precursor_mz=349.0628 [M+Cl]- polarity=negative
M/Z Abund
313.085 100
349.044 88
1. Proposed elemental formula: C16H15ClN4O
2. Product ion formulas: 313.085 C16H14ClN4O-
3. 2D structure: COC(CNc1ncnc2ncccc12)c1ccccc1Cl
4. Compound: N-[2-(2-Chlorophenyl)-2-methoxyethyl]pyrido[2,3-d]pyrimidin-4-amine
5. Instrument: Orbitrap ID-X
6. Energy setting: NCE 15%
